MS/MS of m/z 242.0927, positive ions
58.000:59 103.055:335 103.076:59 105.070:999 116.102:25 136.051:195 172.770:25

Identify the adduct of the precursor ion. [M+H-CH3OH]+
Mass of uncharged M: 273.1113
Which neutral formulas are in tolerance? C14H15N3O3 (+1.1 ppm), C7H21ClN5O2P (-1.8 ppm), C8H20ClN3O5 (+9.1 ppm), C9H21FNO5P (-9.2 ppm), C10H21ClFNO4 (-9.8 ppm); 25 CHNOPSFCl formulas within 10 ppm
Provide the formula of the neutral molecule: C14H15N3O3
Give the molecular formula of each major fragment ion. 136.051 C6H6N3O+; 105.070 C8H9+; 103.055 C8H7+
What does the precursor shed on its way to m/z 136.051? C7H6O
What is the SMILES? COC(=O)c1[nH]ncc1NC(=O)C(C)c1ccccc1
Structure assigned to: methyl 4-[(2S)-2-phenylpropanamido]-1H-pyrazole-3-carboxylate
MS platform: Bruker timsTOF Pro 2
CE: 40 eV
Collision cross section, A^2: 153.1
